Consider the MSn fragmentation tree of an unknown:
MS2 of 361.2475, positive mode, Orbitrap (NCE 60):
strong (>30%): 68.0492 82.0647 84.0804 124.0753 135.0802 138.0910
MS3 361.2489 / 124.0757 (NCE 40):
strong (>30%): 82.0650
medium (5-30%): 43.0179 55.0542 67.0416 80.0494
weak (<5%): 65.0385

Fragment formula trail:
C21H33N2O3+, minus C14H23NO2 gives C7H10NO+
adduct: [M+H]+
formula: C21H32N2O3
class: Piperidines / N-acylpiperidines
smiles: Cc1cc(C)cc(OCC(=O)N2CCCCC2CCN2CCOCC2)c1
